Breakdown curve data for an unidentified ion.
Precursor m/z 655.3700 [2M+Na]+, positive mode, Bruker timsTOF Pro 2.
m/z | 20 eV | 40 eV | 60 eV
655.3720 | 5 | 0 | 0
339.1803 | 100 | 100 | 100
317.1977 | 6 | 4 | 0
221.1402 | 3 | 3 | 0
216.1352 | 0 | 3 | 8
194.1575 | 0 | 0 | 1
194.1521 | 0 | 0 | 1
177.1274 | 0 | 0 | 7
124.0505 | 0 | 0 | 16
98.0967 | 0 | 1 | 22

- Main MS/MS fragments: 339.1803 C17H24N4NaO2+; 124.0505 C5H6N3O+; 98.0967 C6H12N+
- Elemental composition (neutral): C17H24N4O2
- Top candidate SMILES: C1CC(C)CC(c2ccc(CC)o2)N1C(=O)Nc1cnn(C)c1
